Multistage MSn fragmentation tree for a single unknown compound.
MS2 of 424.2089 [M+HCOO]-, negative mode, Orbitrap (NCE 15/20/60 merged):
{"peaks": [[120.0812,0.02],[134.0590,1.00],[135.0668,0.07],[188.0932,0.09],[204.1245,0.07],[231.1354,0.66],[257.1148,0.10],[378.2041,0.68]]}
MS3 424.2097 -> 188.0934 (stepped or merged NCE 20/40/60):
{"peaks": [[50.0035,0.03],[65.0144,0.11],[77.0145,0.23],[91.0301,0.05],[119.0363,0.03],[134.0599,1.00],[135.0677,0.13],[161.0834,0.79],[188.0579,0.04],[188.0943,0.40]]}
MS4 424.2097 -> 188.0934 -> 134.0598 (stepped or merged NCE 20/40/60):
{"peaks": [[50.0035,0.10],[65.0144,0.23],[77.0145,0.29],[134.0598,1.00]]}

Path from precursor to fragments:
C21H26N7O3- -(C12H16N2O3)-> C9H10N5- -(C3H4N)-> C6H6N4-
Chemical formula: C20H25N7O. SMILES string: CCc1ccc(NC(=O)N2CCN(c3cnn4c(CC)nnc4c3)CC2)cc1. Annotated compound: 4-{3-ETHYL-[1,2,4]TRIAZOLO[4,3-B]PYRIDAZIN-7-YL}-N-(4-ETHYLPHENYL)PIPERAZINE-1-CARBOXAMIDE.
